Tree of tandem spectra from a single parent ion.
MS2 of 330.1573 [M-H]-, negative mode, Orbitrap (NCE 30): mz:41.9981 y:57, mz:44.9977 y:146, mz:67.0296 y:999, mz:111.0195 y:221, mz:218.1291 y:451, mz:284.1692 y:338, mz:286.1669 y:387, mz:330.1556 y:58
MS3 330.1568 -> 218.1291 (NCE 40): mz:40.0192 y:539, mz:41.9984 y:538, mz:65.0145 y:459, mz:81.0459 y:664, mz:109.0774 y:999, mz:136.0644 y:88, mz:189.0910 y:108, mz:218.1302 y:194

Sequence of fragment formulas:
C16H20N5O3- -(C4H4N2O2)-> C12H16N3O-
Elemental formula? C16H21N5O3
Structural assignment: CCCc1cc(C(=O)N2CCC(n3cc(C(=O)O)cn3)CC2)n[nH]1
